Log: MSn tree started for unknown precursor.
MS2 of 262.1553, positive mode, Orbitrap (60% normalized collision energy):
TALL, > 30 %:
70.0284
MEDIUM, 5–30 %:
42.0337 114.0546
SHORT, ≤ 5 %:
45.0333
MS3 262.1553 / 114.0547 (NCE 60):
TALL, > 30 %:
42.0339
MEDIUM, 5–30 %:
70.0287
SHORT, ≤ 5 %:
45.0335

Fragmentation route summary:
C14H20N3O2+, minus C9H12N2 gives C5H8NO2+
Adduct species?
[M+H]+
Identify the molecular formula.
C14H19N3O2
Q: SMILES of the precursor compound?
NC1c2ccccc2CC1NC(=O)N1CCOCC1
